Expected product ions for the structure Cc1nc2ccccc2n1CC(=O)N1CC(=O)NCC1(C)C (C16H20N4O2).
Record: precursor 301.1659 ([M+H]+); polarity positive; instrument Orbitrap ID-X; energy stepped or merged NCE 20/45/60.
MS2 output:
# Abundant [over 30%]
202.0975,301.1660
# Less abundant [5 to 30%]
70.0650,72.0806,84.0806,99.0916,127.0865,131.0603,141.1022,145.0759,146.0838,173.0711
# Low abundance [up to 5%]
82.0650,113.1072,133.0760,169.0973
